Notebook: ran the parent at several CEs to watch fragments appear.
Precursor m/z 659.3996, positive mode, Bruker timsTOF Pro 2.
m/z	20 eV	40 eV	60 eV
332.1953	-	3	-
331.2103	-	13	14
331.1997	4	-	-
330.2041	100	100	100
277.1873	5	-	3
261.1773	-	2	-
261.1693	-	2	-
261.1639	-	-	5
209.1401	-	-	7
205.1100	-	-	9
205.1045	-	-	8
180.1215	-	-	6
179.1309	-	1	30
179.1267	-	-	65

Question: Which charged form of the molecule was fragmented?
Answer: [2M+H]+
Question: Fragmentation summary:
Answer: 330.2041 C16H24N7O+; 179.1309 C9H15N4+
Question: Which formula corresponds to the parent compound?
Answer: C16H23N7O
Question: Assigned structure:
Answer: CC(C)C(C(=O)N1CCCN(c2cccnn2)CC1)n1cncn1
